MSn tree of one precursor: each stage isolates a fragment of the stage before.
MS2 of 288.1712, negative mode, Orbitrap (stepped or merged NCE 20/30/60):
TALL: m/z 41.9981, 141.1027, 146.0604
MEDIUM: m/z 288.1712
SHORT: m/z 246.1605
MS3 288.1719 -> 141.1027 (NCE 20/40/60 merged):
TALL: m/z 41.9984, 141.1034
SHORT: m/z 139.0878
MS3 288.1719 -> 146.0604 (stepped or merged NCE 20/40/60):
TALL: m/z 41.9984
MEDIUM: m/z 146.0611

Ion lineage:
C16H22N3O2- -(C9H9NO)-> C7H13N2O-
C16H22N3O2- -(C7H14N2O)-> C9H8NO-
- Which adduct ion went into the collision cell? [M-H]-
- Top-ranked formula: C16H23N3O2
- Give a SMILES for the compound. NC(=O)C(Cc1ccccc1)NC(=O)CCC1CCNC1
- Give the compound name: 3-phenyl-2-[3-(pyrrolidin-3-yl)propanamido]propanamide
